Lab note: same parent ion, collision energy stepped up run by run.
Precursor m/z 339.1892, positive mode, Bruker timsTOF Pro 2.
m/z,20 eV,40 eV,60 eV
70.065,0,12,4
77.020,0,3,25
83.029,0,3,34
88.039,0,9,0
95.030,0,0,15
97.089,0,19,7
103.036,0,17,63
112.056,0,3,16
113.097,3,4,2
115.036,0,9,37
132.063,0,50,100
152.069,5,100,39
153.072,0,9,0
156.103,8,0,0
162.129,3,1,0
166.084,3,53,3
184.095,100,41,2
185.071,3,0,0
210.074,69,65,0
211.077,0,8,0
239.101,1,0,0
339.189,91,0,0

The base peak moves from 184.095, C7H13F3NO+, at the lowest energy to 132.063, C6H8F2N+, at the highest.
adduct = [M+H]+
formula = C15H25F3N2O3
smiles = COC1(C(F)(F)F)CCN(C(=O)NCCC2CCOCC2)CC1
